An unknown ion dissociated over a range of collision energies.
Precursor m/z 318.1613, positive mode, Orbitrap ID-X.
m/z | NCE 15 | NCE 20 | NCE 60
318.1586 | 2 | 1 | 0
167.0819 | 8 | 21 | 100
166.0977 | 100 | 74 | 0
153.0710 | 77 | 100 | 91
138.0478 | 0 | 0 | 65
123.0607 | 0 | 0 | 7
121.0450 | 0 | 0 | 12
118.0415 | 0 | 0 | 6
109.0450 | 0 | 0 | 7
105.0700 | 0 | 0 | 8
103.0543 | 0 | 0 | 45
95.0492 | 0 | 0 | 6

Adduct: [M+H]+
Fragments: 166.0977 C8H12N3O+, 153.0710 C9H10FO+, 138.0478 C8H7FO+, 121.0450 C8H6F+, 103.0543 C8H7+
Formula: C17H20FN3O2
Smiles: COc1ccc(C(C)NC(=O)c2cn3c(n2)CCCC3)cc1F
